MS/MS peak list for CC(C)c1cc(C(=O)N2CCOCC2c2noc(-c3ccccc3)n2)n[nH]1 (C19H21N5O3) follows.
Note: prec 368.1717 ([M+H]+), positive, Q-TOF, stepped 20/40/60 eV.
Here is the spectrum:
High, > 30 %	222.125	137.072
Mid, 5–30 %	368.173	122.048
Low, ≤ 5 %	247.121	105.034
